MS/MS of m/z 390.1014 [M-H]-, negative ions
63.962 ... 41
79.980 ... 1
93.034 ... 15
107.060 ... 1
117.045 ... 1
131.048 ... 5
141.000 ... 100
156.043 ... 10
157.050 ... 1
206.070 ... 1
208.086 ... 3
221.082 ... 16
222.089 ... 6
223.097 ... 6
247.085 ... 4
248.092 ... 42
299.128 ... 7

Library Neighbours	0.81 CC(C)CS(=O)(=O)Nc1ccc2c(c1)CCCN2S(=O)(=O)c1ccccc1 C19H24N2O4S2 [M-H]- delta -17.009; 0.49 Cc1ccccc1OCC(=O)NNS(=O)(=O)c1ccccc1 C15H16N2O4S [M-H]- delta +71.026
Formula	C20H17N5O2S
Smiles	c1(Nc2nc3ccccc3nc2NS(=O)(=O)c2ccccc2)ccc(N)cc1
Instrument	Orbitrap ID-X
Collision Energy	60% (normalized)
